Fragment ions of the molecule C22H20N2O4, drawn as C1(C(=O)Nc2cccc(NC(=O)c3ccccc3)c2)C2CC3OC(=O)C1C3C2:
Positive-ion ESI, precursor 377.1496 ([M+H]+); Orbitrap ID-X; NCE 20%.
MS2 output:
m/z (Th): 93.0695; 105.0332; 121.0645; 183.0650; 213.1020; 255.1128; 359.1387; 377.1495
norm. int.: 47; 99; 26; 43; 999; 45; 74; 135
assignment: C7H9+; C7H5O+; C8H9O+; -; C13H13N2O+; C15H15N2O2+; C22H19N2O3+; C22H21N2O4+
